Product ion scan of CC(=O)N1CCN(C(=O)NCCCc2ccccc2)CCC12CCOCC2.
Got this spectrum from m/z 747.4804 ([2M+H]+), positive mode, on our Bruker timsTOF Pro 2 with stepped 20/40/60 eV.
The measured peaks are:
MZ: 86.060 103.086 115.085 136.113 213.161 264.172 374.243
Relative intensity: 13 12 10 4 33 12 100
